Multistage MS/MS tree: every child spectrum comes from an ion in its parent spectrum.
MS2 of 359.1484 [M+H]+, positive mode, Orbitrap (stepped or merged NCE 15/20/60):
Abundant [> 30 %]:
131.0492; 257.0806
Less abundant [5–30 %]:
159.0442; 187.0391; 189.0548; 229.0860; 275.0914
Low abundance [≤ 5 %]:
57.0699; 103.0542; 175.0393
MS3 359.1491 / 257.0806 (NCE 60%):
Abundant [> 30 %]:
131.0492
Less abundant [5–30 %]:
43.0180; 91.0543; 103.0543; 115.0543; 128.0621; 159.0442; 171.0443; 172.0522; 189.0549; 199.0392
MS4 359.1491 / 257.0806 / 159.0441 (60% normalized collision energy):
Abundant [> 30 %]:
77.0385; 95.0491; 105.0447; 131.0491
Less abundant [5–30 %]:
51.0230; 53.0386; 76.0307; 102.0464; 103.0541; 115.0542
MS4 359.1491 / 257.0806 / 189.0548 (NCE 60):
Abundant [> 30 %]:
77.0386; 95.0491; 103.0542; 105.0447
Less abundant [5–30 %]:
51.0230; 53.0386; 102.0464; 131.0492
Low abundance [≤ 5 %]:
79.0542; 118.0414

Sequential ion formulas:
C20H23O6+, minus C5H10O2 gives C15H13O4+, minus C5H6O2 gives C10H7O2+
C20H23O6+, minus C5H10O2 gives C15H13O4+, minus C4H4O gives C11H9O3+
Chemical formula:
C20H22O6
Can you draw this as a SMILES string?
C=C1COC(c2c(OC)ccc3ccc(=O)oc23)C1OC(=O)CC(C)C
